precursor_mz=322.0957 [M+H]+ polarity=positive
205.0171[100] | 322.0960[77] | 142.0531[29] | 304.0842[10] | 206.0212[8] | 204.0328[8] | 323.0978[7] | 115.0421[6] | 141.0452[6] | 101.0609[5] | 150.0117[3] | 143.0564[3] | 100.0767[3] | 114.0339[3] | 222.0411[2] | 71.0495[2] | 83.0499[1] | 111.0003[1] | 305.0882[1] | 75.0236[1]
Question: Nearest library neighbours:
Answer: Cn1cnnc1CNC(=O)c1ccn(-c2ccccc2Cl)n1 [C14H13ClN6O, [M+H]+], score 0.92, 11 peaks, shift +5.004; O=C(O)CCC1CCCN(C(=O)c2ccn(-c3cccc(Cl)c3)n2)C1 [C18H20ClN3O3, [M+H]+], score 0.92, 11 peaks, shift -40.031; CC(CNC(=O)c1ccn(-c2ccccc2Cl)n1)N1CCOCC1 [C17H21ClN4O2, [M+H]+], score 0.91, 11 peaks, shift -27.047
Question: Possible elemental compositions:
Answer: C15H16ClN3O3 (+1.3 ppm), C14H16N3O4P (+1.8 ppm), C10H22ClF2N3S2 (-8.6 ppm), C11H12ClN9O (+9.6 ppm); 66 CHNOPSFCl formulas within 10 ppm
Question: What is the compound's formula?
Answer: C15H16ClN3O3
Question: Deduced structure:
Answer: c1cc(C(=O)NC2(CO)CCOC2)nn1-c1ccc(Cl)cc1
Question: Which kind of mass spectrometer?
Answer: Bruker timsTOF Pro 2
Question: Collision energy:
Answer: stepped 20/40/60 eV
Question: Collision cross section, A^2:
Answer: 174.6
